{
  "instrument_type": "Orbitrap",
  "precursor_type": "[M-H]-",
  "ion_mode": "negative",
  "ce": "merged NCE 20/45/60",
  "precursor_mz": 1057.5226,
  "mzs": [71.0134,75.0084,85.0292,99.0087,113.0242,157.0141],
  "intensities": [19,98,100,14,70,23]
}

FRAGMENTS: 157.0141 C6H5O5-, 113.0242 C5H5O3-, 85.0292 C4H5O2-, 75.0084 C2H3O3-, 71.0134 C3H3O2-
DIAGNOSTIC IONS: 113.0242 = hexuronic-acid or hexose ring fragment
FORMULA: C52H82O22
GROUPS: carboxylic acid, ester, alcohol, glycoside
SMILES: CC1OC(OC2C(OC(=O)C34CCC(C)(C)CC3C3=CCC5C6(C)CCC(OC7OC(C(=O)O)C(O)C(O)C7O)C(C)(C)C6CCC5(C)C3(C)CC4O)OC(CO)C2O)C(O)C(O)C1OC1OCC(O)C(O)C1O
